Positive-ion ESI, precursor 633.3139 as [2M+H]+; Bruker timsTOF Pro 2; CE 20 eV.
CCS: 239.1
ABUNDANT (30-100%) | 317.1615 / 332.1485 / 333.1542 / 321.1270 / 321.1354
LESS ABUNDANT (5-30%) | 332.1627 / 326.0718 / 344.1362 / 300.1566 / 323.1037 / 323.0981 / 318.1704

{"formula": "C16H20N4O3", "precursor_ion": "C32H41N8O6+", "fragments": "317.1615 C16H21N4O3+"}
